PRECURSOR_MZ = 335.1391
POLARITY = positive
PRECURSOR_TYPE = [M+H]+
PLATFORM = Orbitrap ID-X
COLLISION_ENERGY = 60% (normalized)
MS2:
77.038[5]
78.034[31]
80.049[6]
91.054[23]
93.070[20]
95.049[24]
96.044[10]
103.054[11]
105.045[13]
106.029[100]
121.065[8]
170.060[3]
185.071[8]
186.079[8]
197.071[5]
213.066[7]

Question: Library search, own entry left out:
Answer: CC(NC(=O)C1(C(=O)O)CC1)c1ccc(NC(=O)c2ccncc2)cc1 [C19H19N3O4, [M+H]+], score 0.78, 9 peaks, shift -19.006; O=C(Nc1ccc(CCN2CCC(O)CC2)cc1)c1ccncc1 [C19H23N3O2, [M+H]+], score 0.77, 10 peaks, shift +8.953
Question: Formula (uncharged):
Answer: C20H18N2O3
Question: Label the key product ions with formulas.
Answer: 186.079 C11H10N2O+, 106.029 C6H4NO+, 105.045 C6H5N2+, 103.054 C8H7+, 95.049 C6H7O+, 93.070 C7H9+, 91.054 C7H7+, 78.034 C5H4N+
Question: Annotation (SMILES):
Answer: O=C(Nc1cccc(OCCOc2ccccc2)c1)c1cccnc1
